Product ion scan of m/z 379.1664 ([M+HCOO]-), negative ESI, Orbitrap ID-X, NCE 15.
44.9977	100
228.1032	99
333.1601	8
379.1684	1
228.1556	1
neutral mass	334.1681
formula	C21H22N2O2
fragments	333.1601 C21H21N2O2-; 228.1032 C14H14NO2-
smiles	O=C(NCC1CC1c1ccccc1)C1CC(=O)N(c2ccccc2)C1
